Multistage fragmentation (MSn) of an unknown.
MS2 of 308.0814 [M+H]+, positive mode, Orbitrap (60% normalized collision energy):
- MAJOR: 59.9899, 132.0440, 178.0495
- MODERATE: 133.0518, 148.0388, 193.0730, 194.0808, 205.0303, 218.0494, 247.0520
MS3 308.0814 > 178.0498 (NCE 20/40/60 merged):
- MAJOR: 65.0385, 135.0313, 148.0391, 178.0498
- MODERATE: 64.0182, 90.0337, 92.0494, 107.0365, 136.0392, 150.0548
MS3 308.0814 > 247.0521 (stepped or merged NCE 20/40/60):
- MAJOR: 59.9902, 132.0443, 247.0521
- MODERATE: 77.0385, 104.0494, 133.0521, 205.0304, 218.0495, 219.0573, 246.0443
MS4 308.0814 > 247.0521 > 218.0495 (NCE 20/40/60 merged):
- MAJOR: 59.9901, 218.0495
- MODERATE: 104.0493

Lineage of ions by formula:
C12H14N5O3S+ -(C2H5O2)-> C10H9N5OS+ -(CHO)-> C9H8N5S+
Formula:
C12H13N5O3S
Output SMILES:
COc1cc(-c2nnc3sc(N)nn23)cc(OC)c1OC
